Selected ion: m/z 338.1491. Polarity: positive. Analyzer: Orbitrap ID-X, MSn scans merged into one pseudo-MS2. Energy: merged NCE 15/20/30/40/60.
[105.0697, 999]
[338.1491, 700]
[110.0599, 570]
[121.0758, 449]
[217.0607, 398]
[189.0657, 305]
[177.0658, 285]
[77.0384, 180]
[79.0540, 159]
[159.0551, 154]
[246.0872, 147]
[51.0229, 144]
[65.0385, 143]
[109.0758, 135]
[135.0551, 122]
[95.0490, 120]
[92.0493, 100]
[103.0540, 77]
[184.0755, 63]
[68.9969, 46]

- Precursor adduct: [M+H]+
- Candidate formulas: C16H23ClF3NO (-0.6 ppm), C9H17F2N9O3 (-1.2 ppm), C19H19N3O3 (-2.4 ppm), C17H18F3N3O (+4.8 ppm); 25 CHNOPSFCl formulas within 5 ppm
- Formula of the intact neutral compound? C19H19N3O3
- Resolved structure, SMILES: Cc1ccc(CNC(=O)COc2cc(=O)n3cccc(C)c3n2)cc1
